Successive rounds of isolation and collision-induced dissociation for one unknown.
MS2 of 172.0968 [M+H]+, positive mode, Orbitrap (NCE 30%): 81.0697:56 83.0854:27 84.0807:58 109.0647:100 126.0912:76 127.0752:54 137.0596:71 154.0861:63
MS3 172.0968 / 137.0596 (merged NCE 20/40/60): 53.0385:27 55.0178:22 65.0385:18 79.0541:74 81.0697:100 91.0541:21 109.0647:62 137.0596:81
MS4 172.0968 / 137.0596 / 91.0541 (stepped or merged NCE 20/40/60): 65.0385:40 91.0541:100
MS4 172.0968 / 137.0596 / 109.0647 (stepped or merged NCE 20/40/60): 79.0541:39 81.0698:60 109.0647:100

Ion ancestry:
C8H14NO3+, minus H5NO gives C8H9O2+, minus CH2O2 gives C7H7+
C8H14NO3+, minus H5NO gives C8H9O2+, minus CO gives C7H9O+
{"formula": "C8H13NO3", "smiles": "CC1(CCC(=O)O)CCC(=O)N1"}
